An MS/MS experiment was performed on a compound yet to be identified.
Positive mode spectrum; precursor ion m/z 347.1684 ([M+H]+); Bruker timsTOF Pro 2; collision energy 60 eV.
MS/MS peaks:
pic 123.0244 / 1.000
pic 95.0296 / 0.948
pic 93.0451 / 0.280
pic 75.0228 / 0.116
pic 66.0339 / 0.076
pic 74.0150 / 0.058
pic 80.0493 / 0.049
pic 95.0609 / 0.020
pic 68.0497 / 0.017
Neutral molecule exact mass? 346.1605. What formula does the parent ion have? C18H21F2N4O+. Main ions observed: 123.0244 C7H4FO+; 95.0296 C6H4F+; 93.0451 C5H5N2+. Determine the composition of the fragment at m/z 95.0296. C6H4F+. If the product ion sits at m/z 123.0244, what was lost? C11H17FN4. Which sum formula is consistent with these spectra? C18H20F2N4O. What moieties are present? amide, tertiary amine, benzene ring, pyrrolidine, pyrimidine, aryl fluoride. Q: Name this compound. 4-fluoro-N-{[(2S,4S)-4-fluoro-1-[(pyrimidin-5-yl)methyl]pyrrolidin-2-yl]methyl}-N-methylbenzamide. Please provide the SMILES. CN(CC1CC(F)CN1Cc1cncnc1)C(=O)c1ccc(F)cc1.
